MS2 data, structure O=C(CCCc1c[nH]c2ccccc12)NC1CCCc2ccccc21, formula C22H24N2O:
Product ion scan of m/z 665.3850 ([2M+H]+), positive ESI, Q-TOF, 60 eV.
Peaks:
| m/z | rel. int. | ion |
|---|---|---|
| 130.0649 | 3 | C9H8N+ |
| 131.0853 | 79 | C10H11+ |
| 168.0815 | 2 | C12H10N+ |
| 186.0923 | 100 | C12H12NO+ |
CCS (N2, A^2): 263.6
